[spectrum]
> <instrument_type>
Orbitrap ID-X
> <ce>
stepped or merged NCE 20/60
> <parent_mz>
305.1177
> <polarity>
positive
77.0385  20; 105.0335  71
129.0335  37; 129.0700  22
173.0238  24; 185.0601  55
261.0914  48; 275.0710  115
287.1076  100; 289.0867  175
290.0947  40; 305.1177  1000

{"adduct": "[M+H]+", "candidate_formulas": "C20H16O3 (+1.6 ppm), C8H19F2N4O4P (-2.5 ppm), C14H17N4O2P (+5.0 ppm); 23 CHNOPSFCl formulas within 5 ppm", "formula": "C20H16O3", "fragments": "289.0867 C19H13O3+; 287.1076 C20H15O2+; 275.0710 C18H11O3+", "class": "Phenylpropanoids and polyketides > Flavonoids > Pyranoflavonoids", "np_class": "Shikimates and Phenylpropanoids / Flavonoids", "groups": "benzene ring", "smiles": "CC1(C)C=Cc2c(ccc3c(=O)cc(-c4ccccc4)oc23)O1", "name": "8,8-Dimethyl-2-phenyl-4H,8H-benzo(1,2-b:3,4-b')dipyran-4-one", "reported_from": "Lonchocarpus subglaucescens"}
